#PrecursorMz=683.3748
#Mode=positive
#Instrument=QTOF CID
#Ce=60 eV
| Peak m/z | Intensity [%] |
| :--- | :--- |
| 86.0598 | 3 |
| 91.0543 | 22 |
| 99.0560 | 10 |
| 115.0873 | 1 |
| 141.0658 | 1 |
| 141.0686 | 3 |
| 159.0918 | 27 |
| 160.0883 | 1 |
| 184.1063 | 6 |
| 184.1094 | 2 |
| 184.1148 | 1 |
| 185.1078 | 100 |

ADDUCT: [2M+H]+
FORMULA: C18H23N5O2
SMILES: CC(NC(=O)N1CCNC(=O)CC1)c1cnn(Cc2ccccc2)c1
NAME: N-[1-(1-benzyl-1H-pyrazol-4-yl)ethyl]-5-oxo-1,4-diazepane-1-carboxamide
